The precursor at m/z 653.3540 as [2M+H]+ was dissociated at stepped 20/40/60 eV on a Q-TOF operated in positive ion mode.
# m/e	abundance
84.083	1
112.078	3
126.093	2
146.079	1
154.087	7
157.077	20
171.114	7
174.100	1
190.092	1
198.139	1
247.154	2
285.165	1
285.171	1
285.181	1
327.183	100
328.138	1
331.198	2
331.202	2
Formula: C18H22N4O2
Groups: amide, benzene ring, piperidine, imidazole
Name: 1-acetyl-N-[(5-phenyl-1H-imidazol-2-yl)methyl]piperidine-3-carboxamide
Smiles: CC(=O)N1CCCC(C(=O)NCc2ncc(-c3ccccc3)[nH]2)C1
